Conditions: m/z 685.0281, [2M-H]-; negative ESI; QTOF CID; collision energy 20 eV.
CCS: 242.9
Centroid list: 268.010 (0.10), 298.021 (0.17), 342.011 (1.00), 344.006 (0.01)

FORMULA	C13H13NO6S2
FRAGMENTS	342.011 C13H12NO6S2-, 268.010 C11H10NO3S2-
SMILES	COc1cc(S(=O)(=O)Nc2ccsc2)cc(C(=O)O)c1OC
